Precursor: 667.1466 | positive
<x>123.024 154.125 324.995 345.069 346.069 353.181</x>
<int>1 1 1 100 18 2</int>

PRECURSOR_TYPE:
[2M+Na]+
What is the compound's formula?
C13H9F3N6O
Any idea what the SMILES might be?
O=C(Nc1cc[nH]n1)c1cn(-c2cccc(C(F)(F)F)c2)nn1
MS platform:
Bruker timsTOF Pro 2
Collision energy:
stepped 20/40/60 eV
Collision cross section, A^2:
266.6
